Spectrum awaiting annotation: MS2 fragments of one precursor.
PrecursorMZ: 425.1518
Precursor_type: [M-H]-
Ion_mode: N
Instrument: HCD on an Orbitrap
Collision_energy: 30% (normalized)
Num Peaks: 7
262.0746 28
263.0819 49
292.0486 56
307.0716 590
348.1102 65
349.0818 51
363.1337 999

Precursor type [M-H]-; M(neutral) = 425.1518 + 1.0073 = 426.1591 Da.
Taking C23H23FN2O5 from the 94 candidates at 5 ppm (-0.1 ppm error, RDBE 13).
Key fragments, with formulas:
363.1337 C21H19N2O4-, loss of C2H3FO
349.0818 C19H13N2O5-, loss of C4H9F
348.1102 C20H16N2O4-, loss of C3H6FO
307.0716 C17H11N2O4-, loss of C6H11FO
263.0819 C16H11N2O2-, loss of C7H11FO3
Portions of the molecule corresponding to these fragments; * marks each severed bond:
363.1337 *c1ccc(C(=O)OC(C)(C)C)cc1NC(=O)c1cn(*)c2ccc(OC)cc12
349.0818 *OC(=O)c1ccc(*)c(NC(=O)c2cn(C(C)=O)c3ccc(OC)cc23)c1
Here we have CBP/p300-IN-1, C23H23FN2O5, whose SMILES is c12ccc(OC)cc1c(C(=O)Nc1cc(C(=O)OC(C)(C)C)ccc1F)cn2C(C)=O.
